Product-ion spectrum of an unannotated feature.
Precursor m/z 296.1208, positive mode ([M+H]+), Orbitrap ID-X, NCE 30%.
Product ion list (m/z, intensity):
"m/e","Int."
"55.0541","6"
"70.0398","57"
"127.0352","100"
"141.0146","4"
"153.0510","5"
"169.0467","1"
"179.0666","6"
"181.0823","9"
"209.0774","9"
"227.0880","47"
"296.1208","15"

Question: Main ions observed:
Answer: 227.0880 C12H13F2O2+; 209.0774 C12H11F2O+; 181.0823 C11H11F2+; 127.0352 C7H5F2+; 70.0398 C2H4N3+
Question: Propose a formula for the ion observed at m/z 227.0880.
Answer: C12H13F2O2+
Question: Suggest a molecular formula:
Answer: C14H15F2N3O2
Question: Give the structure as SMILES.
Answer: OCC1COC(Cn2cncn2)(c2ccc(F)cc2F)C1
